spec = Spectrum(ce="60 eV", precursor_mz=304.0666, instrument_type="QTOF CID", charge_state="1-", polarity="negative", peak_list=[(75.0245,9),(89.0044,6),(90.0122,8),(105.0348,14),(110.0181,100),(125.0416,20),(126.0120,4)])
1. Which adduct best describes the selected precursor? [M-H]-
2. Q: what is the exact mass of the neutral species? 305.0733
3. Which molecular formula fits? C12H16FNO5S
4. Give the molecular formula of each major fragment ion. 125.0416 C7H6FO-; 110.0181 C6H3FO-; 105.0348 C7H5O-; 75.0245 C6H3-
5. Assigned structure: CCCN(CC(=O)O)S(=O)(=O)c1ccc(OC)c(F)c1
